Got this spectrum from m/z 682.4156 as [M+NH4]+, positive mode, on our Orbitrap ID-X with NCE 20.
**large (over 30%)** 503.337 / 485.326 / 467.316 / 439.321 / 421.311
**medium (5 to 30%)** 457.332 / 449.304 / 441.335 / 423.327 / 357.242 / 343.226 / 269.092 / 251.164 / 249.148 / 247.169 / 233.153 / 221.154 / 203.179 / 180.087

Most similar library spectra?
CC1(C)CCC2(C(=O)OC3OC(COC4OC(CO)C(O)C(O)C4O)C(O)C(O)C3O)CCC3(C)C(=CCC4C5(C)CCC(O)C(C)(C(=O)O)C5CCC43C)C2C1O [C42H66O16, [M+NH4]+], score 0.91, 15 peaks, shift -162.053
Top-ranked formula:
C36H56O11
Fragment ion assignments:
485.326 C30H45O5+; 467.316 C30H43O4+; 439.321 C29H43O3+
How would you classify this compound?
Triterpenoids
NPClassifier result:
Terpenoids > Triterpenoids
What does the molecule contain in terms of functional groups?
carboxylic acid; ester; alcohol; glycoside
Q: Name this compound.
Ilexhainanoside D
Top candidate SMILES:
CC1(C)CCC2(C(=O)OC3OC(CO)C(O)C(O)C3O)CCC3(C)C(=CCC4C5(C)CCC(O)C(C)(C(=O)O)C5CCC43C)C2C1O
